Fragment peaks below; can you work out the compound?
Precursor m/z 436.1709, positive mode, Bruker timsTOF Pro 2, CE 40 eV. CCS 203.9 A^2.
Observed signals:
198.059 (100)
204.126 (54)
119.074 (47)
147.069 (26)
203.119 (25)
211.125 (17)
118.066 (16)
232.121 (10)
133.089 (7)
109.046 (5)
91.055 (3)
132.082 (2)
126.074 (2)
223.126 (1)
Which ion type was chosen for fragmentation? [M+H]+. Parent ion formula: C21H27FN3O4S+. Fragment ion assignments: 211.125 C11H16FN2O+, 109.046 C7H6F+. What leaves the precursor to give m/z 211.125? C10H11NO3S. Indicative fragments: 109.046 = fluorobenzyl. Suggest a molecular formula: C21H26FN3O4S. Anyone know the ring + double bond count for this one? 10. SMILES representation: N(CC)(CC(=O)NCc1ccc(F)cc1)C(=O)CN(c1ccccc1C)S(C)(=O)=O.
